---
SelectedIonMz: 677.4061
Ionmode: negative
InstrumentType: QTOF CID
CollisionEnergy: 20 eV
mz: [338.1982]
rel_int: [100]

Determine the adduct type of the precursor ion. [2M-H]-
Determine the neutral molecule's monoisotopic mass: 339.2059
Determine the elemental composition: C19H25N5O
Major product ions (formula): 338.1982 C19H24N5O-
